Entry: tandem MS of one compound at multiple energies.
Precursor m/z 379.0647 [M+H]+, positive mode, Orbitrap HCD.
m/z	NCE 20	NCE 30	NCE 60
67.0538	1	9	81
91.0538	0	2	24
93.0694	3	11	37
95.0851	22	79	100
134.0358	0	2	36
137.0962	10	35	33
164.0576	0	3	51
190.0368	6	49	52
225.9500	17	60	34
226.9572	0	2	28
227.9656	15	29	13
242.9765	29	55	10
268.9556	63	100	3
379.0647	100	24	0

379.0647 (C17H20BrN2O3+) rules the low-energy spectrum, and 95.0851 (C7H11+) rules the high-energy one.
{"formula": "C17H19BrN2O3", "smiles": "CC12CCCCC1C2C(=O)NN=Cc1cc2c(cc1Br)OCO2"}
